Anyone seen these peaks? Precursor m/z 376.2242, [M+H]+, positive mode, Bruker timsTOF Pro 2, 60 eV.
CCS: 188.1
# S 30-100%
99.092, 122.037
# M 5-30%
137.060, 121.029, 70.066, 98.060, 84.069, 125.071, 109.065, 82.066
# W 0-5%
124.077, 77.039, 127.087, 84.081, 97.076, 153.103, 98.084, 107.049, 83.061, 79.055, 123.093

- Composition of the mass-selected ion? C20H30N3O4+
- Deduce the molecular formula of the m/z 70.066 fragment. C4H8N+
- Product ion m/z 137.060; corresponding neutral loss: C12H21N3O2
- State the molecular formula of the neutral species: C20H29N3O4
- How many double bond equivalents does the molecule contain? 8
- Substructures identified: amide, methoxy, tertiary amine, benzene ring, piperazine, pyrrolidine
- Structural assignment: N1(C(=O)CCOc2ccccc2OC)CCN(CC(=O)N2CCCC2)CC1
